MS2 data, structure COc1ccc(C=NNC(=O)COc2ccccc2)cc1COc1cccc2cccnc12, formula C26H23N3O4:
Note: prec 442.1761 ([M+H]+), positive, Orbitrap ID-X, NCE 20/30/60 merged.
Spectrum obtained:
major, >30%: [297.124 [C17H17N2O3+]]
moderate, 5-30%: [93.057, 107.049 [C7H7O+], 146.060 [C9H8NO+], 163.087 [C9H11N2O+], 269.129 [C16H17N2O2+], 442.176 [C26H24N3O4+]]
minor, <5%: [79.054 [C6H7+], 91.054 [C7H7+], 116.049 [C8H6N+], 149.071 [C8H9N2O+], 175.087 [C10H11N2O+]]
